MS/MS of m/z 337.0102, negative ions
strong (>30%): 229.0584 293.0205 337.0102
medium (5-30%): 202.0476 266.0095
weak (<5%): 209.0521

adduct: [M-H]-
candidate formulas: C14H8F2N2O4S (+0.6 ppm), C12H10F3O6P (+2.3 ppm), C11H7ClN6O5 (+2.5 ppm), C17H10N2O2S2 (-2.6 ppm); 67 CHNOPSFCl formulas within 5 ppm
formula: C14H8F2N2O4S
fragments: 293.0205 C13H7F2N2O2S-; 266.0095 C12H6F2NO2S-
smiles: N#Cc1ccccc1S(=O)(=O)Nc1cc(F)c(F)cc1C(=O)O
instrument: Orbitrap ID-X
collision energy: 20% (normalized)
